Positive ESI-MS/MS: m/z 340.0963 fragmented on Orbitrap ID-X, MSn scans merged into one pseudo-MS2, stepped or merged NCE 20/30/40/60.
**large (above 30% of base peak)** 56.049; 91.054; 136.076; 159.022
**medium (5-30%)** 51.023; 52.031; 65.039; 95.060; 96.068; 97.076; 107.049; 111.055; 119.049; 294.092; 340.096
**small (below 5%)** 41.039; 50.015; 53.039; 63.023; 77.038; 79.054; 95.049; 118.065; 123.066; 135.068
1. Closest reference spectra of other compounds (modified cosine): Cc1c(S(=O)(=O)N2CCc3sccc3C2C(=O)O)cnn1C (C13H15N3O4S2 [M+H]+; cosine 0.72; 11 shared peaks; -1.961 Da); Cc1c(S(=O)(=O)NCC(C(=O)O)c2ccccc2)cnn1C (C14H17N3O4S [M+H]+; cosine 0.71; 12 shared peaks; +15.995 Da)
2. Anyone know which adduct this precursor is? [M+H]+
3. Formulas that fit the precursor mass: C14H17N3O5S (+0.4 ppm), C12H19F2N3O2S2 (+1.0 ppm), C14H14F5NO3 (-1.1 ppm), C17H13F4NO2 (+2.3 ppm), C15H10FN7O2 (+3.0 ppm); 46 CHNOPSFCl formulas within 5 ppm
4. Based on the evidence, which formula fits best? C14H17N3O5S
5. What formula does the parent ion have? C14H18N3O5S+
6. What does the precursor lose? CH2O2 (formic acid (or H2O + CO)) to 294.092
7. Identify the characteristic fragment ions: 136.076 = tyrosine immonium, 107.049 = hydroxybenzyl, 91.054 = benzyl/tropylium
8. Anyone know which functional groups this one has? carboxylic acid; phenol; sulfonamide; benzene ring; pyrazole
9. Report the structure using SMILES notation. Cc1c(S(=O)(=O)NC(Cc2ccc(O)cc2)C(=O)O)cnn1C
